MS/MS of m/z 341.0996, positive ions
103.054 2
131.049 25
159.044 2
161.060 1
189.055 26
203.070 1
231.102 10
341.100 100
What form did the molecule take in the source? [M+Na]+. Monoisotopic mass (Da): 318.1103. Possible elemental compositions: C13H14F4N4O (0.0 ppm), C17H18O6 (+0.1 ppm), C13H22F4S2 (+1.5 ppm), C10H24ClFN4S2 (-3.5 ppm), C10H15F5N4O2 (-3.6 ppm); 33 CHNOPSFCl formulas within 5 ppm. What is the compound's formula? C17H18O6. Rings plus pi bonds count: 9. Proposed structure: COc1ccc2ccc(=O)oc2c1C(OC(C)=O)C(=O)C(C)C. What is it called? Hainanmurpanin. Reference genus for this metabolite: Murraya. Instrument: Orbitrap ID-X. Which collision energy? merged NCE 20/30/60.
